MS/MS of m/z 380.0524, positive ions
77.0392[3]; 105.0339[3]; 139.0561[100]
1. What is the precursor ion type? [M+H]+
2. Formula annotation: C18H15ClFNO3S
3. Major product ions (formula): 139.0561 C8H8FO+
4. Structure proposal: c1cccc(Cl)c1-c1nc(CS(=O)Cc2ccc(OC)c(F)c2)co1
5. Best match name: 2-(2-chlorophenyl)-4-{[(3-fluoro-4-methoxyphenyl)methanesulfinyl]methyl}-1,3-oxazole
6. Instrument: Bruker timsTOF Pro 2
7. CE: 40 eV
8. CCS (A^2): 170.5
